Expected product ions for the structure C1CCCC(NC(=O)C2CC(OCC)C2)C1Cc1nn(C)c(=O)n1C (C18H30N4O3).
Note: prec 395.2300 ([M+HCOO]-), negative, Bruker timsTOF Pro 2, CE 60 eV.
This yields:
[96.044]=54 (C5H6NO-)
[111.044]=100 (C6H7O2-)
[126.067]=91 (C5H8N3O-)
[207.133]=40
[249.135]=51 (C12H17N4O2-)
[249.140]=20
[303.181]=81 (C16H23N4O2-)
[304.178]=27
